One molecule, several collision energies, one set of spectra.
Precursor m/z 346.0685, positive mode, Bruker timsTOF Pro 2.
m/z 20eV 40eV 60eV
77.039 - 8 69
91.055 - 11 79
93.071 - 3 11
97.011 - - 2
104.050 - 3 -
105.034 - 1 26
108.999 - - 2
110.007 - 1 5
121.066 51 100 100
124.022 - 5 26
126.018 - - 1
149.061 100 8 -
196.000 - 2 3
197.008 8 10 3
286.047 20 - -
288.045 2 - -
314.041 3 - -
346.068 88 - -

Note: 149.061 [C9H9O2+] is the top peak at low CE, replaced by 121.066 [C8H9O+] once the energy is high.
adduct: [M+H]+
fragments: 286.047 C14H12N3S2+; 149.061 C9H9O2+; 121.066 C8H9O+; 105.034 C7H5O+; 93.071 C7H9+; 91.055 C7H7+; 77.039 C6H5+
formula: C16H15N3O2S2
smiles: COC(=O)C(Sc1nnc(-c2cccs2)n1C)c1ccccc1
